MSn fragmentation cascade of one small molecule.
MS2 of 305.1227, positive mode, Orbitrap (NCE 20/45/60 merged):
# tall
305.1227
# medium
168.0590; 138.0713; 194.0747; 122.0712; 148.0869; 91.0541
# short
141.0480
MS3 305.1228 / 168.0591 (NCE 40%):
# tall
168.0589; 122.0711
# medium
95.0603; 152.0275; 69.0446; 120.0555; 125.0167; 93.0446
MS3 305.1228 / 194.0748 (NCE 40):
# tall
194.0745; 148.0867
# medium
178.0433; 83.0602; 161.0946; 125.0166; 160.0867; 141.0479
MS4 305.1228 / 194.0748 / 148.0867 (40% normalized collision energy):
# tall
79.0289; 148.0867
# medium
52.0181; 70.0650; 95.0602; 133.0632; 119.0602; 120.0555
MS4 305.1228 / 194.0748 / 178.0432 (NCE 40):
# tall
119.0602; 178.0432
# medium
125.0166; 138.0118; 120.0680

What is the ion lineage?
C15H18FN4S+, minus C8H8FN gives C7H10N3S+
C15H18FN4S+, minus C6H6FN gives C9H12N3S+, minus CH2S gives C8H10N3+
C15H18FN4S+, minus C6H6FN gives C9H12N3S+, minus CH4 gives C8H8N3S+
ADDUCT	[M+H]+
FORMULA	C15H17FN4S
SMILES	CSc1nccc(N2CCN(c3ccccc3F)CC2)n1
